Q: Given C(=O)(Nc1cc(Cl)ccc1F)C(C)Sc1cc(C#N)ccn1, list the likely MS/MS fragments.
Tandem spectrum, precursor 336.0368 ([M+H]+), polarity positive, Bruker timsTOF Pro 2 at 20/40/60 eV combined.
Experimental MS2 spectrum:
(163.0333 1000) / (191.0279 421) [C9H7N2OS+] / (103.0298 148) / (129.0459 85) / (137.0166 84) [C6H5N2S+] / (105.0453 78)
Ion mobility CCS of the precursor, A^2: 179.5
